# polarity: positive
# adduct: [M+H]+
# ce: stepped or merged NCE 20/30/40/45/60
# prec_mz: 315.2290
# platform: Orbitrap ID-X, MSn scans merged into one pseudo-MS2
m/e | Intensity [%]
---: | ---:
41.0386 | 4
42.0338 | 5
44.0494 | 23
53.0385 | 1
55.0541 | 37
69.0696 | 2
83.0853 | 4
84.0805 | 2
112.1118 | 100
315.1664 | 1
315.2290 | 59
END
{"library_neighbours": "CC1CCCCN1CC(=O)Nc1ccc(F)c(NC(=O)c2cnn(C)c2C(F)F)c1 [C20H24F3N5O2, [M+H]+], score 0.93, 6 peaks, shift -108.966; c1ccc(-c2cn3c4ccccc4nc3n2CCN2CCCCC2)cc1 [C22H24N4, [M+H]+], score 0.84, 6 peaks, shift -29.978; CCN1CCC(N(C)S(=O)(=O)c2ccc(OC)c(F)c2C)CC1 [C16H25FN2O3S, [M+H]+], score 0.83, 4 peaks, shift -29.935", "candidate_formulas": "C17H26N6 (-0.5 ppm), C19H29F3 (-1.3 ppm), C16H30N2O4 (+3.7 ppm), C14H27FN6O (-4.2 ppm), C16H30F4O (-4.9 ppm)", "formula": "C17H26N6", "precursor_ion": "C17H27N6+", "fragments": "112.1118 C7H14N+; 55.0541 C4H7+; 44.0494 C2H6N+; 42.0338 C2H4N+; 41.0386 C3H5+", "diagnostic_ions": "84.0805 = tetrahydropyridinium (piperidine type)", "smiles": "Cc1cc(N2CCCC2)n2nc(CN3CCCCC3C)nc2n1", "name": "2-METHYL-1-{[5-METHYL-7-(PYRROLIDIN-1-YL)-[1,2,4]TRIAZOLO[1,5-A]PYRIMIDIN-2-YL]METHYL}PIPERIDINE"}
